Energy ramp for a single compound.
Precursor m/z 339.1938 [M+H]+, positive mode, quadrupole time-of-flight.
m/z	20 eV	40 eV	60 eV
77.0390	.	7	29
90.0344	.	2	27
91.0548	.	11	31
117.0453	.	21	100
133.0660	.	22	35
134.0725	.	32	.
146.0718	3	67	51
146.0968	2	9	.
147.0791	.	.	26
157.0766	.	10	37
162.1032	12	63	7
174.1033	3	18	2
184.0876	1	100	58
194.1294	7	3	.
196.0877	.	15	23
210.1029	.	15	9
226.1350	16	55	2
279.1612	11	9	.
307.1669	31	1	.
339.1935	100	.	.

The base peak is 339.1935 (C18H23N6O+) when the collision energy is low and 117.0453 (C7H5N2+) when it is high.
formula: C18H22N6O
smiles: COCc1n[nH]c(C2CN(c3nc(C#N)ccc3C)CC2C2CC2)n1
